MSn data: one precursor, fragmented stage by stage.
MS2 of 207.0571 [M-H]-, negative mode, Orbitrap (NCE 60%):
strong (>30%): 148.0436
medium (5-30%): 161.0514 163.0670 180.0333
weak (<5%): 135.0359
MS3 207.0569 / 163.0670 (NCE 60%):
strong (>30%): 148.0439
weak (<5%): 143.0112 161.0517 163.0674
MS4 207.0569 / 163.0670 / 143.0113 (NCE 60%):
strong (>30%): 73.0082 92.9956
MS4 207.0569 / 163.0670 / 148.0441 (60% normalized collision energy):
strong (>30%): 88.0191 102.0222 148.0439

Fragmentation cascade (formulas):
C10H8FN2O2-, minus CO2 gives C9H8FN2-, minus CH3 gives C8H5FN2-
Formula: C10H9FN2O2
Smiles: O=C(O)CCc1nc2c(F)cccc2[nH]1
